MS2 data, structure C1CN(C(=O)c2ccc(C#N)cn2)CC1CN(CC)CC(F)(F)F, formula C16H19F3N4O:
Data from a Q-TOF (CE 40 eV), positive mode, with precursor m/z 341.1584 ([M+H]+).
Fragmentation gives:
92.0309	13	C3H4F2N+
103.0295	37	C6H3N2+
110.0602	2	C6H8NO+
112.0373	44	C3H5F3N+
131.0247	19	C7H3N2O+
140.0689	100	C5H9F3N+
160.0510	5	C8H6N3O+
